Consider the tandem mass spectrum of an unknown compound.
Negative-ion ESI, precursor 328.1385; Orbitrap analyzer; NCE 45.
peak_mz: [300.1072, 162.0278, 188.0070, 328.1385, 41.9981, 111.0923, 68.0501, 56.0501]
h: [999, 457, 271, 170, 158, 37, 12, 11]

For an [M-H]- ion, the uncharged species has mass 328.1385 + 1.0073 = 329.1458 Da.
18 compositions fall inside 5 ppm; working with C14H18F3N5O (-1.7 ppm; RDBE 7).
What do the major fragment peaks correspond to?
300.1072 C12H13F3N5O-, loss of ethylene (C2H4)
188.0070 C6HF3N3O-, loss of C8H16N2
162.0278 C5H3F3N3-, loss of C9H14N2O
111.0923 C6H11N2-, loss of C8H6F3N3O
41.9981 CNO-, loss of C13H17F3N4; cyanate
Assign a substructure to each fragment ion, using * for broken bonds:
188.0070 *C(=O)Nc1cc(C(F)(F)F)ncn1
162.0278 *Nc1cc(C(F)(F)F)ncn1
Output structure c1c(NC(=O)N2CCN(C3CCC3)CC2)ncnc1C(F)(F)F, formula C14H18F3N5O.
